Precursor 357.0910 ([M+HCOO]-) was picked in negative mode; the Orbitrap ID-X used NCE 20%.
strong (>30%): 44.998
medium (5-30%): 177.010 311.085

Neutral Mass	312.0932
Candidate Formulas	C17H16N2O2S (-1.4 ppm), C14H14F2N2O4 (+2.0 ppm), C15H10F2N6 (-2.3 ppm), C10H16N8S2 (-3.6 ppm), C11H18ClF5O2 (+4.0 ppm); 29 CHNOPSFCl formulas within 5 ppm
Formula	C17H16N2O2S
Fragments	311.085 C17H15N2O2S-
Smiles	Cc1cc(C(=O)NCc2ccnc(-c3ccsc3)c2)c(C)o1
